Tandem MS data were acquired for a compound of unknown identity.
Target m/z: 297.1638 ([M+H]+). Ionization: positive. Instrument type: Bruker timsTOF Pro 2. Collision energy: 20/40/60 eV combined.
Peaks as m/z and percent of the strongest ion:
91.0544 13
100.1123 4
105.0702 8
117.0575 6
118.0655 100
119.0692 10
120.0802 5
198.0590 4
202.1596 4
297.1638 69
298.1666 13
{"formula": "C15H24N2O2S", "groups": "tertiary amine; sulfonamide; benzene ring; piperidine", "smiles": "CC1CCN(Cc2ccccc2CNS(C)(=O)=O)CC1"}
